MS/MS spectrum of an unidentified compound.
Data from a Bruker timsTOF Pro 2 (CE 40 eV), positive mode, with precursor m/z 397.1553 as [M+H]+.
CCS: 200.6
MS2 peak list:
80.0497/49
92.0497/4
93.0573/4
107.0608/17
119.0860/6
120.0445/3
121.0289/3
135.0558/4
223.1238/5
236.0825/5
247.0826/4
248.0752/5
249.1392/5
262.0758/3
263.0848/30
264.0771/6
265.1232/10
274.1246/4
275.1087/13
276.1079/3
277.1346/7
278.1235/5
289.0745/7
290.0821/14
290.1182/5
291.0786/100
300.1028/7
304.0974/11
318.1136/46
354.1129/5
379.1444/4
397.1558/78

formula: C25H20N2O3
name: 1-(4-ethylphenyl)-2-[(pyridin-4-yl)methyl]-1H,2H,3H,9H-chromeno[2,3-c]pyrrole-3,9-dione
smiles: c1cnccc1CN1C(=O)c2oc3ccccc3c(=O)c2C1c1ccc(CC)cc1
